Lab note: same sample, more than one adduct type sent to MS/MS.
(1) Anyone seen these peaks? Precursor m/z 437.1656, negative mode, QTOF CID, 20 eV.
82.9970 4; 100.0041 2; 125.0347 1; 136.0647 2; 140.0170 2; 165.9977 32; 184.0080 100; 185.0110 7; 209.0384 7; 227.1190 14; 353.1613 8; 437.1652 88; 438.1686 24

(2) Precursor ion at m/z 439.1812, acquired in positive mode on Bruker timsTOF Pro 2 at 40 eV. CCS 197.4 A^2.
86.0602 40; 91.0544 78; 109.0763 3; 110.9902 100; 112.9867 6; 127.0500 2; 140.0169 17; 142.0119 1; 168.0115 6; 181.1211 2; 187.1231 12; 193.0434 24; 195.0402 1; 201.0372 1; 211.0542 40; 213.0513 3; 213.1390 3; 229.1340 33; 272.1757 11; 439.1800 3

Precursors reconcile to 438.1729 from 437.1656 as [M-H]-; 438.1739 from 439.1812 as [M+H]+.
1. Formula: C23H26N4O3S
2. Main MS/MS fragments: from the [M-H]- precursor, 353.1613 C19H21N4O3-, 227.1190 C14H15N2O-, 209.0384 C9H9N2O2S-, 165.9977 C7H4NO2S-, 82.9970 C4H3S-
3. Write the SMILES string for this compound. Cc1nn(Cc2ccccc2)c(C)c1C1COCCN1C(=O)CNC(=O)c1cccs1
4. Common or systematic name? N-{2-[3-(1-benzyl-3,5-dimethyl-1H-pyrazol-4-yl)morpholin-4-yl]-2-oxoethyl}thiophene-2-carboxamide
